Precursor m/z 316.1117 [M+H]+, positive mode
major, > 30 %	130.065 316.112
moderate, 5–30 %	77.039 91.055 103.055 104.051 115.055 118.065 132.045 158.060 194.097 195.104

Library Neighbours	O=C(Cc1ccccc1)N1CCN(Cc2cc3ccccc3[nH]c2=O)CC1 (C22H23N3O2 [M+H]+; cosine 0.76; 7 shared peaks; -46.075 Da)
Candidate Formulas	C16H14F5N (-0.7 ppm), C16H17N3O2S (+0.9 ppm), C11H12F3N7O (-3.6 ppm), C21H14FNO (-4.8 ppm), C9H22N3O5PS (+8.4 ppm); 48 CHNOPSFCl formulas within 10 ppm
Formula	C16H17N3O2S
Fragments	158.060 C10H8NO+, 132.045 C8H6NO+, 130.065 C9H8N+, 118.065 C8H8N+, 115.055 C9H7+, 103.055 C8H7+, 91.055 C7H7+, 77.039 C6H5+
Smiles	c1(C(=O)N2CC(OC)Cc3ccccc32)snnc1C1CC1
Instrument	Bruker timsTOF Pro 2
Collision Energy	stepped 20/40/60 eV
Ccs	166.8
